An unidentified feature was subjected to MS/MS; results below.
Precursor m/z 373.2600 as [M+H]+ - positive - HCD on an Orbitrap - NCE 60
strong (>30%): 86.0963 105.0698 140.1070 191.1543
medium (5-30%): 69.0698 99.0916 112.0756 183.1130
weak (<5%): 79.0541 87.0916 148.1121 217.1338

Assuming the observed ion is [M+H]+, M is 373.2600 - 1.0073 = 372.2527 Da.
Only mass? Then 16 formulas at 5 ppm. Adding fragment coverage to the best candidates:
C21H32N4O2 +0.5 ppm, 100%
C18H33FN4O3 -2.5 ppm, 99%
C16H33ClN8 +2.8 ppm, 77%
C19H37N2O3P -3.9 ppm, 99%
C14H29FN10O +4.7 ppm, 94%
Final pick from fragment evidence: C21H32N4O2, at +0.5 ppm, RDBE 8.
Working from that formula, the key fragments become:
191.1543 C12H19N2+, loss of C9H14N2O2
183.1130 C9H15N2O2+, loss of C12H18N2
148.1121 C10H14N+, loss of C11H19N3O2
140.1070 C8H14NO+, loss of C13H19N3O
112.0756 C6H10NO+, loss of C15H23N3O
105.0698 C8H9+, loss of C13H24N4O2
99.0916 C5H11N2+, loss of C16H22N2O2
86.0963 C5H12N+, loss of C16H21N3O2
69.0698 C5H9+, loss of C16H24N4O2
Substructure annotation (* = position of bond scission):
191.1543 *N1CCN(CCc2ccccc2)CC1
183.1130 *C(=O)NCCC(=O)N1CCCCC1
140.1070 *CCC(=O)N1CCCCC1
112.0756 *C(=O)N1CCCCC1
Final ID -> O=C(CCNC(=O)N1CCN(CCc2ccccc2)CC1)N1CCCCC1 | C21H32N4O2
